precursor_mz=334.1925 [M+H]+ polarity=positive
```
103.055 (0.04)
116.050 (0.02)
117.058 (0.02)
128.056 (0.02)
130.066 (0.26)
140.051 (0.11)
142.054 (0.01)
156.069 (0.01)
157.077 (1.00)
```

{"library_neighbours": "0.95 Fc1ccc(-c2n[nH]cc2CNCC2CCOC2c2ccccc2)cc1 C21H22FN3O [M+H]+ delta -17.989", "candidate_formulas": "C8H22F3N9O2 (+1.1 ppm), C13H25ClFN7 (+2.5 ppm), C21H23N3O (+3.3 ppm), C17H29ClFNO2 (-5.6 ppm), C14H20FN9 (+8.0 ppm); 25 CHNOPSFCl formulas within 10 ppm", "formula": "C21H23N3O", "precursor_ion": "C21H24N3O+", "fragments": "157.077 C10H9N2+; 140.051 C10H6N+; 130.066 C9H8N+; 103.055 C8H7+", "smiles": "c1ccc(-c2n[nH]cc2CNCC2CCOC2c2ccccc2)cc1", "instrument": "Bruker timsTOF Pro 2", "collision_energy": "40 eV"}
